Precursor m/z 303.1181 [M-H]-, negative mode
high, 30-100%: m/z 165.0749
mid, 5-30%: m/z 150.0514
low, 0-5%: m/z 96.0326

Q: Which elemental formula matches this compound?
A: C16H20N2O2S
Q: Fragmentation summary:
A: 165.0749 C10H13S-, 150.0514 C9H10S-, 96.0326 C4H4N2O-
Q: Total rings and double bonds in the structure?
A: 8
Q: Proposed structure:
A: Cc1cc(NC(=O)CSc2c(C)c(C)cc(C)c2C)on1
Q: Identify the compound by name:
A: N-(3-methyl-1,2-oxazol-5-yl)-2-[(2,3,5,6-tetramethylphenyl)sulfanyl]acetamide
Q: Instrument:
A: Bruker timsTOF Pro 2
Q: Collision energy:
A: 60 eV
Q: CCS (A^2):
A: 171.4
